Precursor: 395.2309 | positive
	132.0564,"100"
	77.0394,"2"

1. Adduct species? [M+H]+
2. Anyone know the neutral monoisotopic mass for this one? 394.2230
3. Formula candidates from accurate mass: C20H26N8O (+1.7 ppm), C18H31N6O2P (-2.5 ppm), C11H29F3N8O4 (-7.0 ppm), C22H35O4P (-9.3 ppm); 56 CHNOPSFCl formulas within 10 ppm
4. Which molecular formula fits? C20H26N8O
5. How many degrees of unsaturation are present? 12
6. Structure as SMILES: Cc1nc(C(=O)N(C)C)nc(N2CCC(NCc3cnn4ncccc34)C2)c1C
7. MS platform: Bruker timsTOF Pro 2
8. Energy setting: 40 eV
9. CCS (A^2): 183.7
